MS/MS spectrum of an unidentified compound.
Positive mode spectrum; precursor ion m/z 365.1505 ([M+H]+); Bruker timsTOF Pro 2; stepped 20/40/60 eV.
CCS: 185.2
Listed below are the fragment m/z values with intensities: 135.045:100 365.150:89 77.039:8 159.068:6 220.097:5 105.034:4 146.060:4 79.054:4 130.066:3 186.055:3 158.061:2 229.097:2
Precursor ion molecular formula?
C21H21N2O4+
Annotate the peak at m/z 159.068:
C10H9NO+
Anyone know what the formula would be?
C21H20N2O4
Which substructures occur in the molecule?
amide; benzene ring; pyridine
Structure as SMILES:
CCN(Cc1ccc2c(c1)OCO2)C(=O)Cn1ccc(=O)c2ccccc21
